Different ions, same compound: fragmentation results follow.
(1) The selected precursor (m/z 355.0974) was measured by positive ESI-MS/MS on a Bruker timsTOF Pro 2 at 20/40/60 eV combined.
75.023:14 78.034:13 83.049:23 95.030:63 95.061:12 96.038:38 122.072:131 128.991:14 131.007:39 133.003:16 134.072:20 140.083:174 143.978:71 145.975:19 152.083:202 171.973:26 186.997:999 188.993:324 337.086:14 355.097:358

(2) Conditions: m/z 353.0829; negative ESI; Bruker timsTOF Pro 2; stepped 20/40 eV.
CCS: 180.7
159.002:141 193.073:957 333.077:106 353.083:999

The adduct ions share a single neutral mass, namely 354.0901 from 355.0974 as [M+H]+; 354.0902 from 353.0829 as [M-H]-.
Question: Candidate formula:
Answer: C15H16ClFN4O3
Question: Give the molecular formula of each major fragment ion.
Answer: from the [M+H]+ precursor, 186.997 C8H5ClFO2+; 131.007 C6H5ClF+; 96.038 C6H5F+; 95.030 C6H4F+
Question: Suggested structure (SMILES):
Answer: COc1cc(F)c(C(=O)NCC2CCOC2c2ncn[nH]2)c(Cl)c1
